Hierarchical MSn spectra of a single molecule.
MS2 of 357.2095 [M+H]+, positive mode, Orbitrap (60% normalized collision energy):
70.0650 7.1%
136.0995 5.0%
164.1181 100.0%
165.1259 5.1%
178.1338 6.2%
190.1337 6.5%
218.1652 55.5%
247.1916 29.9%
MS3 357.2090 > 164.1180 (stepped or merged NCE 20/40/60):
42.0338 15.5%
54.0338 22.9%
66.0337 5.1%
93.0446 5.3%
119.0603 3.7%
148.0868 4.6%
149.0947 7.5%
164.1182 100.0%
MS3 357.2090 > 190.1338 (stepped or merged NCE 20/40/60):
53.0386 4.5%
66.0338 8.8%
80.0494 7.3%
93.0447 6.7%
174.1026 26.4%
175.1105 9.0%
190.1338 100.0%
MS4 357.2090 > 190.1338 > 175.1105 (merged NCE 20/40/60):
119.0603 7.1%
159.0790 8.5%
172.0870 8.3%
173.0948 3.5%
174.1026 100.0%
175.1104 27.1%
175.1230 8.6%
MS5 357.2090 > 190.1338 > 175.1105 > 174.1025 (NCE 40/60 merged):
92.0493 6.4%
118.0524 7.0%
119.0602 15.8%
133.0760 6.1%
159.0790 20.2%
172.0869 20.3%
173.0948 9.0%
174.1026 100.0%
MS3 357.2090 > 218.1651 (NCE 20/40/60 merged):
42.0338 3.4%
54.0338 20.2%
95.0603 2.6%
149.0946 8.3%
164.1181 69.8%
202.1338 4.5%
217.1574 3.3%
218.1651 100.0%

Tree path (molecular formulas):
C17H27F2N4O2+ -(C8H13F2NO2)-> C9H14N3+
C17H27F2N4O2+ -(C6H11F2NO2)-> C11H16N3+ -(CH3)-> C10H13N3+ -(H)-> C10H12N3+
C17H27F2N4O2+ -(C4H7F2NO2)-> C13H20N3+
Q: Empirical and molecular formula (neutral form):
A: C17H26F2N4O2
Q: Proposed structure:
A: Cc1cc(N2CCC(N(C)C(=O)COC(F)F)CC2)nc(C(C)C)n1
